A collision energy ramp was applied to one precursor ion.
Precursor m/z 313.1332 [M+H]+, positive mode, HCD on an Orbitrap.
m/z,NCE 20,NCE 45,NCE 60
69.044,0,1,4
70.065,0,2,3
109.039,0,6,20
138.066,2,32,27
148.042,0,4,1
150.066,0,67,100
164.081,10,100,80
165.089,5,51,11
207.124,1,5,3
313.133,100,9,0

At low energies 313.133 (C13H21N4O3S+) dominates the spectrum; 150.066 (C7H8N3O+) does so at high energies.
What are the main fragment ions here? 165.089 C8H11N3O+; 164.081 C8H10N3O+; 150.066 C7H8N3O+; 138.066 C6H8N3O+; 109.039 C5H5N2O+. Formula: C13H20N4O3S. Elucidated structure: COc1ccnc(N2CC(CN(C)S(=O)(=O)C3CC3)C2)n1.
